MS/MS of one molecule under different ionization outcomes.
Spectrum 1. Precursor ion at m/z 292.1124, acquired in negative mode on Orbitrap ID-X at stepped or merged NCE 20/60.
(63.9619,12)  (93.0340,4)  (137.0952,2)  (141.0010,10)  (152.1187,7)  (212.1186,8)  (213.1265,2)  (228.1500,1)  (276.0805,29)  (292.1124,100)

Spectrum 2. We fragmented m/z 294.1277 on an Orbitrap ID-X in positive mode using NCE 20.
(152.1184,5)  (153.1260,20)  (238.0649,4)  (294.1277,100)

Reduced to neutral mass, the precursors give 293.1197 from 292.1124 as [M-H]-, 293.1204 from 294.1277 as [M+H]+.
What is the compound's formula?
C14H19N3O2S
What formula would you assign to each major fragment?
from the [M-H]- precursor, 276.0805 C13H14N3O2S-, 152.1187 C8H14N3-, 141.0010 C6H5O2S-, 63.9619 O2S-
Resolved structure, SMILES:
Cn1nc(C(C)(C)C)cc1NS(=O)(=O)c1ccccc1
